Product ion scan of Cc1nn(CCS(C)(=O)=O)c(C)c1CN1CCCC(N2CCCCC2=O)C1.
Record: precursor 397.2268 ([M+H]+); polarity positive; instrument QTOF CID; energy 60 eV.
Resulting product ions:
m/z (Th)  RA
78.986    2
94.066    7
95.074    7
107.016   2
109.077   7
121.077   25
135.092   100
215.085   13
CCS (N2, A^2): 189.9
